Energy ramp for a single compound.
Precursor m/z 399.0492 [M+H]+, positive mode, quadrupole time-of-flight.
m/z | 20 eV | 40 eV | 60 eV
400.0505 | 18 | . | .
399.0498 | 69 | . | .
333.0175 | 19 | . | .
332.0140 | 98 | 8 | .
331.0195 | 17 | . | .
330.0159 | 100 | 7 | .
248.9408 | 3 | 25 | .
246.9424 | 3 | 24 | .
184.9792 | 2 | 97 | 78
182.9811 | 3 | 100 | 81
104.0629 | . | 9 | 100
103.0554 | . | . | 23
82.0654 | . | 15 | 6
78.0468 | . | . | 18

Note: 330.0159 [C13H17BrNO2S+] is the top peak at low CE, replaced by 104.0629 [C8H8+] once the energy is high.
fragments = 330.0159 C13H17BrNO2S+, 246.9424 C8H8BrO2S+, 182.9811 C8H8Br+, 104.0629 C8H8+, 103.0554 C8H7+, 82.0654 C5H8N+
formula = C15H19BrN4O2S
smiles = O=S(=O)(c1c(C)cc(Br)cc1C)N1CCCC(n2cncn2)C1
